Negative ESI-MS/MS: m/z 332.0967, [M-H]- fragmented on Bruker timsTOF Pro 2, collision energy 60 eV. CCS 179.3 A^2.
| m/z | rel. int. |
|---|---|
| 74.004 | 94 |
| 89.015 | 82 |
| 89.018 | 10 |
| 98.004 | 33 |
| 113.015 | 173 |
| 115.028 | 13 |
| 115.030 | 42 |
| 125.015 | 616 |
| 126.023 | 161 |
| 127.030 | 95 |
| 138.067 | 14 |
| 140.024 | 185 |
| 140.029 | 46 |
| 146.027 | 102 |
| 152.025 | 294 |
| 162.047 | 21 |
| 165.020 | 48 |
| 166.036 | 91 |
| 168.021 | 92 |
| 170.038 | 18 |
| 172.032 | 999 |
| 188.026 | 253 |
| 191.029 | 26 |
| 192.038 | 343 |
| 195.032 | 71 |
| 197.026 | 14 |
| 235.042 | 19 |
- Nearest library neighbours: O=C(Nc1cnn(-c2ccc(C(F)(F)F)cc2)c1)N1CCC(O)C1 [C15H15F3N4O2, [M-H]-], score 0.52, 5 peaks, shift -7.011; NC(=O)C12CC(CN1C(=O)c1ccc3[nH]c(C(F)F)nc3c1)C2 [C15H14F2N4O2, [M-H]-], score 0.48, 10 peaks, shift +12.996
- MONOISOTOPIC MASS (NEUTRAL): 333.1037
- Candidate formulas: C15H13F2N5O2 (+0.7 ppm), C15H21F2NOS2 (+2.1 ppm), C14H21Cl2N3O2 (+8.7 ppm); 66 CHNOPSFCl formulas within 10 ppm
- Anyone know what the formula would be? C15H13F2N5O2
- Determine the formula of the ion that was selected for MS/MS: C15H12F2N5O2-
- Structure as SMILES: O=C1CCC(c2noc(-c3cccc4[nH]c(C(F)F)nc34)n2)CN1
